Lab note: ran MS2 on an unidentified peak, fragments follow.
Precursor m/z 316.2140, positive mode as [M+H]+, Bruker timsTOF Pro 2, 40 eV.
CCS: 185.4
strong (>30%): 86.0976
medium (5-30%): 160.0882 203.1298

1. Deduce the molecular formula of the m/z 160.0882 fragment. C9H10N3+
2. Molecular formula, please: C17H25N5O
3. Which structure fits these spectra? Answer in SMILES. CC(C)N(C)CC(=O)N1CCN(c2cccc3[nH]ncc23)CC1
